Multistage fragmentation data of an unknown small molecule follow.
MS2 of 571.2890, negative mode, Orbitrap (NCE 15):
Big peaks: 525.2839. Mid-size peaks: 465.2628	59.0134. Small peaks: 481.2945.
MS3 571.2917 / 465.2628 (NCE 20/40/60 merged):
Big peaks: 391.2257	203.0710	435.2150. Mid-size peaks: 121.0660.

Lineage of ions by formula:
C32H43O9-, minus C3H6O4 gives C29H37O5-
Adduct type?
[M+HCOO]-
What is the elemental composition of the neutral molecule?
C31H42O7
What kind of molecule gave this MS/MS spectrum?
Steroid esters
Compound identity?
Helvolinic acid
Proposed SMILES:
CC(=O)OC1CC2(C)C(CCC3C4(C)C=CC(=O)C(C)C4C(O)C(=O)C32C)C1=C(CCC=C(C)C)C(=O)O
